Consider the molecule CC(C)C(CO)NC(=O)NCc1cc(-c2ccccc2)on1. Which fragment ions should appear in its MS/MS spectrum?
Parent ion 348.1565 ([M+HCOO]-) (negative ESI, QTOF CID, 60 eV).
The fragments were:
65.9974	119
102.0342	697
117.0345	31
126.0339	252
144.0455	999
